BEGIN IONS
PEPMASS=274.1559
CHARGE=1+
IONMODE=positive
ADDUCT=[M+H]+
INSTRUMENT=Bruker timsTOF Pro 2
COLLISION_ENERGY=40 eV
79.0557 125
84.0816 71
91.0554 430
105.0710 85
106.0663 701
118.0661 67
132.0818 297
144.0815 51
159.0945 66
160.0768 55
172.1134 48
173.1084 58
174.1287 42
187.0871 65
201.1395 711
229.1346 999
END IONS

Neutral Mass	273.1477
Formula	C15H19N3O2
Name	4-(2-amino-2-phenylacetyl)-1-cyclopropylpiperazin-2-one
Smiles	NC(C(=O)N1CCN(C2CC2)C(=O)C1)c1ccccc1
